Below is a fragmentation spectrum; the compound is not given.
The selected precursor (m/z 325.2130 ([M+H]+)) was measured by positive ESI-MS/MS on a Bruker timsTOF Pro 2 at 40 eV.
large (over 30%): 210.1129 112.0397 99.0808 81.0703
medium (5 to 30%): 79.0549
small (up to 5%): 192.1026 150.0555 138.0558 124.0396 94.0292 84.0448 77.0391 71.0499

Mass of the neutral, [M+H]+ basis: 325.2130 - 1.0073 = 324.2057 Da
Considering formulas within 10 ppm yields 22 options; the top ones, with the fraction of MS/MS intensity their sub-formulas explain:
C17H28N2O4 +2.5 ppm, 93%
C15H30F2N2OS +3.2 ppm, 73%
C10H25FN8O3 +7.3 ppm, 74%
Highest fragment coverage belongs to C17H28N2O4, which deviates by +2.5 ppm and has RDBE 5.
Taking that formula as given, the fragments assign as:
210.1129 C11H16NO3+, loss of C6H13NO
112.0397 C5H6NO2+, loss of C12H23NO2
99.0808 C6H11O+, loss of C11H18N2O3
81.0703 C6H9+, loss of C11H20N2O4
79.0549 C6H7+, loss of C11H22N2O4
The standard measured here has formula C17H28N2O4 and structure O=C(NC1CCCOCC1)C1CC1C(=O)NC1CCCOCC1.
